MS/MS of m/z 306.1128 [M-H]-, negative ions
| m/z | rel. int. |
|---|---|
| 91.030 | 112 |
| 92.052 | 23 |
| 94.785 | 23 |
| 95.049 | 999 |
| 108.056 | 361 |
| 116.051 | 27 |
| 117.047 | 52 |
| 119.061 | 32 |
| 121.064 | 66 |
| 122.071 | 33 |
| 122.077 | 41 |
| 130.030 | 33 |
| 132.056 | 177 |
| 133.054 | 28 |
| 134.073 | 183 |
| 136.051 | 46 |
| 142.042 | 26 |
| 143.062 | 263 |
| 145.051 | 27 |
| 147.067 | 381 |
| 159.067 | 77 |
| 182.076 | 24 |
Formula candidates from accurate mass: C14H18ClN5O (+0.3 ppm), C12H22FN3OS2 (+4.1 ppm), C12H22NO6P (+5.2 ppm), C17H16F3NO (+5.5 ppm); 38 CHNOPSFCl formulas within 10 ppm. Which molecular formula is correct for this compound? C14H18ClN5O. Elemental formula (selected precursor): C14H17ClN5O-. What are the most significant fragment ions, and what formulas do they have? 147.067 C7H7N4-; 143.062 C9H7N2-; 134.073 C7H8N3-; 108.056 C5H6N3-; 95.049 C6H7O-. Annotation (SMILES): COC1CC(c2nc(C)n[nH]2)N(Cc2ccncc2Cl)C1. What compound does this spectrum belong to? 3-chloro-4-{[(2S,4R)-4-methoxy-2-(3-methyl-1H-1,2,4-triazol-5-yl)pyrrolidin-1-yl]methyl}pyridine. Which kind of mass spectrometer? Bruker timsTOF Pro 2. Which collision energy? 60 eV. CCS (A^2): 173.0.
